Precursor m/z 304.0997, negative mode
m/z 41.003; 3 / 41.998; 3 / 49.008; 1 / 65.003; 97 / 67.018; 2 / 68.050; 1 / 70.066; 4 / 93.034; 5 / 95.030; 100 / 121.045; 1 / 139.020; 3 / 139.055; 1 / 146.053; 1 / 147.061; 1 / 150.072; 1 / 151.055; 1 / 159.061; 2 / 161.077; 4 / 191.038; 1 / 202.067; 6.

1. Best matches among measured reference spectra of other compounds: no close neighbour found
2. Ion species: [M-H]-
3. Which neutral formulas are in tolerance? C16H16FNO4 (+2.1 ppm), C14H18F3NOS (+2.8 ppm), C12H15N7OS (+3.6 ppm); 19 CHNOPSFCl formulas within 5 ppm
4. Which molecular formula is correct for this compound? C16H16FNO4
5. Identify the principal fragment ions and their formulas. 95.030 C6H4F-, 70.066 C4H8N-, 65.003 C4HO-
6. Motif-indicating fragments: 41.998 = cyanate
7. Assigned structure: CCN(C(=O)c1cc(C(=O)O)co1)C(C)c1ccc(F)cc1
8. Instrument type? Orbitrap ID-X
9. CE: NCE 60%
